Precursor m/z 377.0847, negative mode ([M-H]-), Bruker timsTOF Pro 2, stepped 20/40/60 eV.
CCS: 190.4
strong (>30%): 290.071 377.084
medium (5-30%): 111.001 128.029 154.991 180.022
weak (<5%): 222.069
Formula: C17H19ClN4O2S
Groups: amide; benzene ring; piperidine; aryl chloride
Name: 1-(4-chlorobenzoyl)-N-(5-ethyl-1,3,4-thiadiazol-2-yl)piperidine-3-carboxamide
Smiles: CCc1nnc(NC(=O)C2CCCN(C(=O)c3ccc(Cl)cc3)C2)s1
